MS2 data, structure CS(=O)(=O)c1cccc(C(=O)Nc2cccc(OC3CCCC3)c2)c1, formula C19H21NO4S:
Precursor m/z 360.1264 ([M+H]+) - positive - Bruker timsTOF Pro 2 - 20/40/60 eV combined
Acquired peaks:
large (above 30% of base peak): 183.012 [C8H7O3S+] / 292.064 [C14H14NO4S+]
medium (5-30%): 111.044 / 155.016 [C7H7O2S+] / 185.009 / 294.063
small (below 5%): 65.039 [C5H5+] / 77.039 [C6H5+] / 78.046 [C6H6+] / 79.054 [C6H7+] / 91.054 [C7H7+] / 105.034 [C7H5O+] / 106.041 [C7H6O+] / 107.049 [C7H7O+] / 109.011 [C6H5S+] / 274.053 [C14H12NO3S+] / 360.127 [C19H22NO4S+]
